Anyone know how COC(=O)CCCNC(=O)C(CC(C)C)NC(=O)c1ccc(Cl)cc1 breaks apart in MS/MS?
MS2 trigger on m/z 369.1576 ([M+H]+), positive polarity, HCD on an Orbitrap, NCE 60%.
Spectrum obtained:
{59.0488 (0.13); 86.0595 (0.03); 101.0592 (0.30); 138.9939 (1.00)}
